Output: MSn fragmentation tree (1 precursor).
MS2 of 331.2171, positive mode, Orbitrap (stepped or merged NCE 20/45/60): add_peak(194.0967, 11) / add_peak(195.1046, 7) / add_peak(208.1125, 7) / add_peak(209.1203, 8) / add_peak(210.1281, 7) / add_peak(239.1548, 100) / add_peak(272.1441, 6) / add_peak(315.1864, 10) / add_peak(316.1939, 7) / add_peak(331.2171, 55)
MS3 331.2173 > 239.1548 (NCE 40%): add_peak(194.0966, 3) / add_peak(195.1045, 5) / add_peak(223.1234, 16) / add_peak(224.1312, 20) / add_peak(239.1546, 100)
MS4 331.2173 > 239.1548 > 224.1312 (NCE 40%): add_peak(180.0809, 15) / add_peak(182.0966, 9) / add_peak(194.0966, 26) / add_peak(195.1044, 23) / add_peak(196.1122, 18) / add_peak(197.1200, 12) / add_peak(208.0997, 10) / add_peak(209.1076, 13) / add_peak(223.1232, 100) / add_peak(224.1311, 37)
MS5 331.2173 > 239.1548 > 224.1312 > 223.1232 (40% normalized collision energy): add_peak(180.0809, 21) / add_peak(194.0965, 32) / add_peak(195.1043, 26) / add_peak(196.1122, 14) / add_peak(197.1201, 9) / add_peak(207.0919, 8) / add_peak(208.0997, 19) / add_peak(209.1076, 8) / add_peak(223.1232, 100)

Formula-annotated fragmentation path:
C23H27N2+ -(C7H8)-> C16H19N2+ -(CH3)-> C15H16N2+ -(H)-> C15H15N2+
Adduct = [M+H]+
Formula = C23H26N2
Class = Benzenoids > Triphenyl compounds
Smiles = CN(C)c1ccc(C(c2ccccc2)c2ccc(N(C)C)cc2)cc1
Name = Leucomalachite green
